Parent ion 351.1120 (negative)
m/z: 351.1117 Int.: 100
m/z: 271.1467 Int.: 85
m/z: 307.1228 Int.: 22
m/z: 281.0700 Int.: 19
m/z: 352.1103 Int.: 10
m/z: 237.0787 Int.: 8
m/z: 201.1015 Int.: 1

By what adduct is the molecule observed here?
[M-H]-
Formulas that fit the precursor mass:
C10H20F4N4O3S (+0.1 ppm), C17H21ClN2O4 (+0.8 ppm), C15H23ClF2N2OS (+1.4 ppm), C14H21FO9 (+6.6 ppm); 88 CHNOPSFCl formulas within 10 ppm
Determine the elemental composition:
C17H21ClN2O4
Predicted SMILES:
CCCC(=O)N1CCCC(C(=O)Nc2ccc(Cl)c(C(=O)O)c2)C1
MS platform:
Bruker timsTOF Pro 2
Which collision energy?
20 eV
Collision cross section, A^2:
187.2
